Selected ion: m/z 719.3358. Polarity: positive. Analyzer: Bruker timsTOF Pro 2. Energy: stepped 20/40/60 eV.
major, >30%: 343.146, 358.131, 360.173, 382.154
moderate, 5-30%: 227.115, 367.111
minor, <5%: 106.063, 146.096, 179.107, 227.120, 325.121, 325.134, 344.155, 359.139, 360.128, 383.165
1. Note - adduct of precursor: [2M+H]+
2. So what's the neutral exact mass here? 359.1645
3. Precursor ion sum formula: C38H45F2N6O6+
4. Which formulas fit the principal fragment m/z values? 343.146 C19H20FN2O3+, 325.134 C19H18FN2O2+, 179.107 C11H15O2+
5. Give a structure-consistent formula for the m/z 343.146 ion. C19H20FN2O3+
6. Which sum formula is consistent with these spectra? C19H22FN3O3
7. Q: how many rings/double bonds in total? 10
8. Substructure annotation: amide; nitrile; benzene ring; piperidine; aryl fluoride
9. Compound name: (2R,3R)-2-{[1-(2-cyano-3-fluorobenzoyl)piperidin-4-yl]methyl}oxolane-3-carboxamide
10. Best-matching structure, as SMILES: N#Cc1c(F)cccc1C(=O)N1CCC(CC2OCCC2C(N)=O)CC1
